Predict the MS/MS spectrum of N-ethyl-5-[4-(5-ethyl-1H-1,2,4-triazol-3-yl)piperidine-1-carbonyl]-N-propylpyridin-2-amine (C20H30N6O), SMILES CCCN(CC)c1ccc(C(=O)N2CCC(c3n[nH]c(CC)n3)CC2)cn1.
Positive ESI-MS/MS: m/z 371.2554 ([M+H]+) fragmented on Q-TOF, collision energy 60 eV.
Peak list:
<pre>
78.035 / 106 = C5H4N+
86.097 / 27 = C5H12N+
93.045 / 177 = C5H5N2+
94.065 / 149 = C6H8N+
98.072 / 35 = C4H8N3+
121.040 / 210 = C6H5N2O+
121.077 / 90 = C7H9N2+
123.056 / 33
124.087 / 81 = C6H10N3+
133.041 / 36 = C7H5N2O+
134.084 / 118 = C8H10N2+
136.113 / 24
147.056 / 32 = C8H7N2O+
149.071 / 1000 = C8H9N2O+
151.087 / 83 = C8H11N2O+
163.087 / 274 = C9H11N2O+
164.119 / 26 = C9H14N3+
164.131 / 25 = C10H16N2+
179.129 / 25 = C9H15N4+
191.118 / 403 = C11H15N2O+
</pre>
Collision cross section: 207.1
